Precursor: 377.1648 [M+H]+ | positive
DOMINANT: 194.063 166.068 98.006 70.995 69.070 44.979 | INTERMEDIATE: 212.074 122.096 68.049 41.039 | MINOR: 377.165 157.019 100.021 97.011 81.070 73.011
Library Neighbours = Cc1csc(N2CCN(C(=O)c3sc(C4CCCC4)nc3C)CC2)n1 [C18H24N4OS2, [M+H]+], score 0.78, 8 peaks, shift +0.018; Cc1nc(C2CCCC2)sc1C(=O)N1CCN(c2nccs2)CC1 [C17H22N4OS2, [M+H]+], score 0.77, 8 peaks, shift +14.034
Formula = C18H24N4O3S
Smiles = CCc1nnc(C2CC(O)CN2C(=O)c2sc(C3CCCC3)nc2C)o1
Instrument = Orbitrap ID-X, MSn scans merged into one pseudo-MS2
Collision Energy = merged NCE 20/30/40/60
